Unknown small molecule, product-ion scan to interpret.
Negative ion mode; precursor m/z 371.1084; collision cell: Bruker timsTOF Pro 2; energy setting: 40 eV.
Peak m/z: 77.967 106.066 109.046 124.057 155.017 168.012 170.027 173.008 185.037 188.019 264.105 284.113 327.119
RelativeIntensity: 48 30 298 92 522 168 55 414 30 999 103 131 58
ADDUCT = [M-H]-
FORMULA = C16H21FN2O5S
NAME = 3-{[4-(carbamoylmethyl)azepan-1-yl]sulfonyl}-2-fluoro-5-methylbenzoic acid
SMILES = Cc1cc(C(=O)O)c(F)c(S(=O)(=O)N2CCCC(CC(N)=O)CC2)c1
